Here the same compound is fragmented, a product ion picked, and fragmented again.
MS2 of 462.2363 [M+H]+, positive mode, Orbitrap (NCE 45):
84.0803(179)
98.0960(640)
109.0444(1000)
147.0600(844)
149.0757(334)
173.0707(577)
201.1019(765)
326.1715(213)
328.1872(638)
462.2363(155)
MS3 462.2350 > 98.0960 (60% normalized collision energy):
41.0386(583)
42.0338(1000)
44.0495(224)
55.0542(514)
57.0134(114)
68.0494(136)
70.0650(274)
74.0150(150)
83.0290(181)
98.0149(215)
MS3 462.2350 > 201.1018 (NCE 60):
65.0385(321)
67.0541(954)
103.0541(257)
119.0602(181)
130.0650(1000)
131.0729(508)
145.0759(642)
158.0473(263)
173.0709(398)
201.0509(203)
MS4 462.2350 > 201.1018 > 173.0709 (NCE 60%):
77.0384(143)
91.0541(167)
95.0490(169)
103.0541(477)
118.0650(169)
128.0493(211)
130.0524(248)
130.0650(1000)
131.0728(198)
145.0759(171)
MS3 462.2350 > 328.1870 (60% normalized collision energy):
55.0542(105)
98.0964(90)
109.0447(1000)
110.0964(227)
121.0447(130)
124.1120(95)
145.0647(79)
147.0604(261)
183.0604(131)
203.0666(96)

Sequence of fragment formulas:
C28H30F2N3O+ -(C22H18F2N2O)-> C6H12N+
C28H30F2N3O+ -(C16H17F2N)-> C12H13N2O+ -(C2H4)-> C10H9N2O+
C28H30F2N3O+ -(C7H6N2O)-> C21H24F2N+
Predicted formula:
C28H29F2N3O
Any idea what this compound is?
pimozide
Structure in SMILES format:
c1(F)ccc(C(CCCN2CCC(n3c(=O)[nH]c4ccccc43)CC2)c2ccc(F)cc2)cc1
